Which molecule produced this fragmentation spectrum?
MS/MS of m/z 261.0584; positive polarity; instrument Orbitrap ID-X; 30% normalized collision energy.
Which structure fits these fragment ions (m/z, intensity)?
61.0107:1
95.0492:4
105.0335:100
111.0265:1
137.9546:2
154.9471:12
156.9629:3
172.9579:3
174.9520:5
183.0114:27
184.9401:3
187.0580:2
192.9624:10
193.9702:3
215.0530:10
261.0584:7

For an [M+H]+ ion, the uncharged species has mass 261.0584 - 1.0073 = 260.0511 Da.
Q: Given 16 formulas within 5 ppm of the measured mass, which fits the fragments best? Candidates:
C12H6F2N4O +0.6 ppm, 71%
C14H12O3S +1.6 ppm, 79%
C11H13FO4S -2.8 ppm, 72%
C9H7F3N4O2 -3.8 ppm, 71%
C9H13ClN4OS +4.9 ppm, 65%
C14H12O3S accounts for the largest share of fragment intensity and is selected (+1.6 ppm, RDBE 9).
Subformula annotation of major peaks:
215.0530 C13H11OS+, loss of formic acid (or H2O + CO) (CH2O2)
183.0114 C8H7O3S+, loss of benzene (C6H6)
105.0335 C7H5O+, loss of C7H8O2S; benzoyl
Interpreted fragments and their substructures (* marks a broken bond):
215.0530 *C(C)c1ccc(C(=O)c2ccccc2)s1
183.0114 *C(=O)c1ccc(C(C)C(=O)O)s1
105.0335 *C(=O)c1ccccc1
Thus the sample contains tiaprofenic acid (C14H12O3S), drawn as CC(C(=O)O)c1ccc(C(=O)c2ccccc2)s1.
Stereochemical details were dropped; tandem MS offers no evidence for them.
